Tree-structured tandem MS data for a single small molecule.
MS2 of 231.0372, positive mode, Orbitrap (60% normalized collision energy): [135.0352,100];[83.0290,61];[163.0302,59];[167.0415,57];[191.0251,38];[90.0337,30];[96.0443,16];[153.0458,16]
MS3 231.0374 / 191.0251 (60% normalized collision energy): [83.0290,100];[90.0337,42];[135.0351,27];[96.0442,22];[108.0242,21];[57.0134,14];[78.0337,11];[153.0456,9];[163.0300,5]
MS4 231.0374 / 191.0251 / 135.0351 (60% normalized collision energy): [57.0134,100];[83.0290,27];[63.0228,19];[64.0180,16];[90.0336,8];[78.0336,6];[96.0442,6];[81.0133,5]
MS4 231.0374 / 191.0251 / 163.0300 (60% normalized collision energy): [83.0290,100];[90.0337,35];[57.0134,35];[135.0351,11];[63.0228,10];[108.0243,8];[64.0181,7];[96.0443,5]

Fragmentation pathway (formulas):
C9H6F3N2O2+, minus F2H2 gives C9H4FN2O2+, minus C2O2 gives C7H4FN2+
C9H6F3N2O2+, minus F2H2 gives C9H4FN2O2+, minus CO gives C8H4FN2O+
The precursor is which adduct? [M+H]+. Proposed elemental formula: C9H5F3N2O2. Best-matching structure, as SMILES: c1(C(F)(F)F)nc2ccccn2c1C(=O)O. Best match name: 2-(trifluoromethyl)imidazo[1,2-a]pyridine-3-carboxylic acid.
